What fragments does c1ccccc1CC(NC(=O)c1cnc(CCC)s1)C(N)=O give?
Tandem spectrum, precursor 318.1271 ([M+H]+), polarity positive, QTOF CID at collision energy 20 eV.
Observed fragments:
| m/z | rel. int. |
|---|---|
| 154.033 | 32 |
| 273.106 | 999 |
| 275.104 | 66 |
| 301.101 | 26 |
| 318.128 | 570 |
Collision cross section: 181.8
